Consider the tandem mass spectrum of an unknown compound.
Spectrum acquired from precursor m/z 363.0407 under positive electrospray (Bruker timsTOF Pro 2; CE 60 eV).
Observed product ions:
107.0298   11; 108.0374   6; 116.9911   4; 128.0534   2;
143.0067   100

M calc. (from [M+H]+): 363.0407 - 1.0073 = 362.0334 Da
165 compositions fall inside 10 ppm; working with C14H16ClFN2O2S2 (+2.3 ppm; RDBE 7).
Annotated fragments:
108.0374 C7H5F+, loss of C7H12ClN2O2S2
107.0298 C7H4F+, loss of C7H13ClN2O2S2
Interpreted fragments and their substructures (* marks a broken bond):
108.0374 *Cc1cc(*)ccc1F
107.0298 *Cc1cc(*)ccc1F
Identified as 1-(5-chloro-2-fluorophenyl)-N-[2-(5-ethyl-1,3-thiazol-2-yl)ethyl]methanesulfonamide (C14H16ClFN2O2S2); SMILES: CCc1cnc(CCNS(=O)(=O)Cc2cc(Cl)ccc2F)s1
